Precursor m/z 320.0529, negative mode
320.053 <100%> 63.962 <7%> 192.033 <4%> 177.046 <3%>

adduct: [M-H]-
formula: C13H17ClFNO3S
rdbe: 5
smiles: O=S(=O)(Cc1ccc(F)c(Cl)c1)NC1CCCOCC1
instrument: Orbitrap ID-X
collision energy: NCE 20
